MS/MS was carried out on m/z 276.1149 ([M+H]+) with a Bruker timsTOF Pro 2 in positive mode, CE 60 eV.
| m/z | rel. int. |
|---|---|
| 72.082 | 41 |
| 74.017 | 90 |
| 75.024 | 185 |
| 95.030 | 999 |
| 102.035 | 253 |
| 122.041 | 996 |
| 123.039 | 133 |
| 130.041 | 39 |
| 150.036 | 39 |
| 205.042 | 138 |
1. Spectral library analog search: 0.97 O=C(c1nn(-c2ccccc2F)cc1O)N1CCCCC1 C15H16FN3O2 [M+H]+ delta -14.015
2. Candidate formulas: C8H20Cl2FN5 (-1.3 ppm), C14H14FN3O2 (+2.2 ppm), C12H19FNO3P (-3.8 ppm), C6H19ClFN7S (-6.9 ppm), C9H20F2NO4P (-7.9 ppm); 22 CHNOPSFCl formulas within 10 ppm
3. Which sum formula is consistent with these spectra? C14H14FN3O2
4. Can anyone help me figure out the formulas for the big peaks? 205.042 C10H6FN2O2+, 95.030 C6H4F+, 72.082 C4H10N+
5. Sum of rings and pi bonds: 9
6. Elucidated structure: O=C(c1nn(-c2ccccc2F)cc1O)N1CCCC1
